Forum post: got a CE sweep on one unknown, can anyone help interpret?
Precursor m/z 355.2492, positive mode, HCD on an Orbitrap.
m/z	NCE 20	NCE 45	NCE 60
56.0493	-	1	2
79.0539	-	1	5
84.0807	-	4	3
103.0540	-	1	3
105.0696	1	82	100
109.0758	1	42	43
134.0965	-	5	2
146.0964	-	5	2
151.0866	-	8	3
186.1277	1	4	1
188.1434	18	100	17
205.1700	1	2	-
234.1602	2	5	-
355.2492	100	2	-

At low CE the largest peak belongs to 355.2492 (C21H31N4O+); by high CE, 105.0696 (C8H9+) is largest.
{"adduct": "[M+H]+", "fragments": "188.1434 C13H18N+; 109.0758 C6H9N2+; 105.0696 C8H9+", "formula": "C21H30N4O", "smiles": "Cc1c(CCC(=O)NC2CCN(CCc3ccccc3)CC2)cnn1C"}
